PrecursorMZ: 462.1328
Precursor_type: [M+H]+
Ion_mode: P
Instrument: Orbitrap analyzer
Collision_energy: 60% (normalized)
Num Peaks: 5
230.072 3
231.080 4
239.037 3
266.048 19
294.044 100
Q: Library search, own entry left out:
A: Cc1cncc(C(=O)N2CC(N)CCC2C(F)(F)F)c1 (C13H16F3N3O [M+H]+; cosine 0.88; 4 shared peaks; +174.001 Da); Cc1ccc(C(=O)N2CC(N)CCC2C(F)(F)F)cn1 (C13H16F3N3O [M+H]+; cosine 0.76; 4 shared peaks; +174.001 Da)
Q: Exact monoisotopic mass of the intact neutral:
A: 461.1255
Q: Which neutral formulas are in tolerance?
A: C24H20ClN5O3 (+0.1 ppm), C16H26F2NO10P (-1.6 ppm), C25H15N7O3 (+4.1 ppm), C17H22F2N5O6P (-4.5 ppm), C10H24F4N7O5PS (+4.7 ppm); 149 CHNOPSFCl formulas within 5 ppm
Q: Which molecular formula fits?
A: C24H20ClN5O3
Q: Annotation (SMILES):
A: COc1ccc(CNC(=O)c2cc(-c3cncc(Cl)c3)cnc2-c2ccccn2)nc1OC
